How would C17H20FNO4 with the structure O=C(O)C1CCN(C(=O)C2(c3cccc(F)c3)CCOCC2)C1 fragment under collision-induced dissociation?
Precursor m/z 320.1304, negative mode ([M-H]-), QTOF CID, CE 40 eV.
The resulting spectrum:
135.0630[40], 149.0743[45], 159.0604[74], 177.0712[243], 179.0875[1000]
Ion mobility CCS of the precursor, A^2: 183.2
